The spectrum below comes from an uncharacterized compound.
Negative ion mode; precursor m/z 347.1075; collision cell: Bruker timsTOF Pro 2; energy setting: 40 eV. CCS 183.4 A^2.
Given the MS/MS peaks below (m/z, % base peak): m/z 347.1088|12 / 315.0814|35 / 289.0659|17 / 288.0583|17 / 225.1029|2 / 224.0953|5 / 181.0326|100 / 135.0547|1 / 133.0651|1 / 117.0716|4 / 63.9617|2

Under [M-H]-, neutral M equals 347.1075 + 1.0073 = 348.1148 Da.
Elemental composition C17H20N2O4S (+1.1 ppm, RDBE 9), picked from 92 formulas within 10 ppm.
Candidate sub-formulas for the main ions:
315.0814 C16H15N2O3S-, loss of methanol (CH4O)
289.0659 C14H13N2O3S-, loss of C3H6O
288.0583 C14H12N2O3S-, loss of C3H7O
181.0326 C9H9O2S-, loss of C8H10N2O2
117.0716 C9H9-, loss of C8H10N2O4S
Explained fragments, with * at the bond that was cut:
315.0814 *CCn1cc(NS(=O)(=O)c2ccc3c(c2)CCC3)ccc1=O
289.0659 *n1cc(NS(=O)(=O)c2ccc3c(c2)CCC3)ccc1=O
288.0583 *n1cc(NS(=O)(=O)c2ccc3c(c2)CCC3)ccc1=O
181.0326 *S(=O)(=O)c1ccc2c(c1)CCC2
Solution: N-[1-(2-methoxyethyl)-6-oxo-1,6-dihydropyridin-3-yl]-2,3-dihydro-1H-indene-5-sulfonamide (C17H20N2O4S), SMILES COCCn1cc(NS(=O)(=O)c2ccc3c(c2)CCC3)ccc1=O.
